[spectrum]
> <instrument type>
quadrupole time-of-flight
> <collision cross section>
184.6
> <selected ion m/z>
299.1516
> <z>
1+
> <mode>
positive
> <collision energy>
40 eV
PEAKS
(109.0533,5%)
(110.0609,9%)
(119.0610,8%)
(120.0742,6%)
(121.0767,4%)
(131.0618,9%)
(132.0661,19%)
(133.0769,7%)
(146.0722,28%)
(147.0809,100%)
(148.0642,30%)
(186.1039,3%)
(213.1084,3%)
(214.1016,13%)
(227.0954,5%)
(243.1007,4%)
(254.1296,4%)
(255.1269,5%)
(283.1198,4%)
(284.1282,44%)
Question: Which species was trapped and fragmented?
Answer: [M+H]+
Question: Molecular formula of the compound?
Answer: C16H18N4O2
Question: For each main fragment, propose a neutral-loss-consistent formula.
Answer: 284.1282 C15H16N4O2+; 283.1198 C15H15N4O2+; 255.1269 C14H15N4O+; 146.0722 C8H8N3+; 133.0769 C8H9N2+; 131.0618 C8H7N2+; 119.0610 C7H7N2+; 110.0609 C6H8NO+
Question: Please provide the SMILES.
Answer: c1(Cc2c(C)noc2C)nc(-c2ccc(N(C)C)cc2)no1
